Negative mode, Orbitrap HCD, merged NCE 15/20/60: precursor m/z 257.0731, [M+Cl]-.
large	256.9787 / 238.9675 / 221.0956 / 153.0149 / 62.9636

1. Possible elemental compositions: C8H18N2O3S (-0.5 ppm), C11H14F4 (+2.4 ppm), C9H11FN6 (+3.5 ppm), C8H16ClFN4 (-4.7 ppm); 6 CHNOPSFCl formulas within 5 ppm
2. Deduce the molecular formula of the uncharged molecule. C8H18N2O3S
3. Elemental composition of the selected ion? C8H18ClN2O3S-
4. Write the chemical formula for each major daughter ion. 221.0956 C8H17N2O3S-
5. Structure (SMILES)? CCCCS(=N)(=O)CCC(N)C(=O)O
6. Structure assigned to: l-buthionine sulfoximine
